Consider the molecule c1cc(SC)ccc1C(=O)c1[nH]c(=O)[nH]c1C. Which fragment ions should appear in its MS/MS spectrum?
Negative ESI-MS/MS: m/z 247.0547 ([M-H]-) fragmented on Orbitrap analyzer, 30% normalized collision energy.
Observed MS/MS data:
81.993 61
123.019 132 C5H3N2O2-
147.014 179
162.037 263
191.004 202
231.022 99 C11H7N2O2S-
232.030 999 C11H8N2O2S-
247.053 540 C12H11N2O2S-
